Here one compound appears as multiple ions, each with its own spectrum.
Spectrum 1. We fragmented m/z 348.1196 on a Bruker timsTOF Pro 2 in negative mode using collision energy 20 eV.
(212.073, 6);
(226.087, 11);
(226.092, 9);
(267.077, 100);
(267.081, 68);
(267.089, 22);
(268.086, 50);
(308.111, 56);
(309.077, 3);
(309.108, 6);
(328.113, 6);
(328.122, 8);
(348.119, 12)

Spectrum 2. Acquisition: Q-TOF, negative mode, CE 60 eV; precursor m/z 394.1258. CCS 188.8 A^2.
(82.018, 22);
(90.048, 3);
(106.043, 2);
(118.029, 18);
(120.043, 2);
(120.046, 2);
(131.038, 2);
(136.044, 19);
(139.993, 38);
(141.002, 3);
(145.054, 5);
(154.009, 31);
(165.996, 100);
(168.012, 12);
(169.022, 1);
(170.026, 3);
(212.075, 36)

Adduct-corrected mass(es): 349.1269 from 348.1196 as [M-H]-; 349.1276 from 394.1258 as [M+HCOO]-.
{"formula": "C14H21F2N3O3S", "fragments": "from the [M-H]- precursor, 328.113 C14H19FN3O3S-, 267.081 C12H15N2O3S-", "smiles": "CC(C)N(C)S(=O)(=O)c1ccc(CNC(=O)NCC(F)F)cc1", "name": "3-(2,2-difluoroethyl)-1-({4-[methyl(propan-2-yl)sulfamoyl]phenyl}methyl)urea"}
